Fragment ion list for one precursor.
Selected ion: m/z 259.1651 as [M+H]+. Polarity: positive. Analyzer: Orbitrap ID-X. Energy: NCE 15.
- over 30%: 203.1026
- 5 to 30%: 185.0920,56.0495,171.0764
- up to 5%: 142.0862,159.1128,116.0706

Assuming [M+H]+, what neutral mass results? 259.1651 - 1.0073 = 258.1578 Da.
Within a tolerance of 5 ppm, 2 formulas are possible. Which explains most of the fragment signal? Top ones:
C12H22N2O4 -0.5 ppm, 100%
C13H23FN2S +4.7 ppm, 10%
Second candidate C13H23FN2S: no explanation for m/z 203.1026. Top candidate C12H22N2O4: C8H15N2O4+.
Best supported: C12H22N2O4, mass error -0.5 ppm, RDBE 3.
Fragment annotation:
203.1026 C8H15N2O4+, loss of butene (C4H8)
185.0920 C8H13N2O3+, loss of C4H10O
171.0764 C7H11N2O3+, loss of C5H12O
142.0862 C7H12NO2+, loss of C5H11NO2
56.0495 C3H6N+, loss of C9H17NO4
The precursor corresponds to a C12H22N2O4 species with structure COC(=O)C1CN(C(=O)OC(C)(C)C)CCC1N.
